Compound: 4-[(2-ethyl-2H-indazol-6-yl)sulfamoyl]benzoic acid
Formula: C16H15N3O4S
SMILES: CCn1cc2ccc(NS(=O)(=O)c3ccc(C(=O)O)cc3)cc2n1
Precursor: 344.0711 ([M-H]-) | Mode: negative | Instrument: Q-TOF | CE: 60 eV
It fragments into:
strong (>30%): 76.032 [C6H4-] 93.035 [C6H5O-] 131.049 141.003 [C6H5O2S-] 206.072 207.080
medium (5-30%): 63.963 [O2S-] 77.040 [C6H5-] 121.029 [C7H5O2-] 129.033 130.043 132.058 [C7H6N3-] 132.082 137.025 139.993 158.071 [C9H8N3-] 160.087 [C9H10N3-] 178.066 180.081 206.079
Collision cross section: 184.6
